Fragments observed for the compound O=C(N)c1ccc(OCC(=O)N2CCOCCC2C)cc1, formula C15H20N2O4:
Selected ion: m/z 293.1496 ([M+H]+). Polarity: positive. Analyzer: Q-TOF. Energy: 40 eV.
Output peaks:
79.0542 14
85.0523 100
100.0759 11
103.0180 34
107.0496 33
114.0918 16
120.0447 19
121.0288 15
122.0606 10
128.1075 9
133.0287 14
150.0554 39
160.0400 15
176.0714 11
204.0660 25
221.0934 10
